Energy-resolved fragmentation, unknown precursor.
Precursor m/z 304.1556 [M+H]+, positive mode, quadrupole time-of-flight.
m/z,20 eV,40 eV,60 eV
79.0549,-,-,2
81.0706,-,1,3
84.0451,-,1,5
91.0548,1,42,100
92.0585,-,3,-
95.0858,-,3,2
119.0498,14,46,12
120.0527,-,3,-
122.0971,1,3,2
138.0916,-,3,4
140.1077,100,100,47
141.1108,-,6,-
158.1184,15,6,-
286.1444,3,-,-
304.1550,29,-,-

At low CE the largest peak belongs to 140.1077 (C8H14NO+); by high CE, 91.0548 (C7H7+) is largest.
{"fragments": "158.1184 C8H16NO2+, 140.1077 C8H14NO+, 119.0498 C8H7O+, 91.0548 C7H7+", "formula": "C17H21NO4", "smiles": "O=C(O)CCC1CCCCN1C(=O)C1COc2ccccc21"}
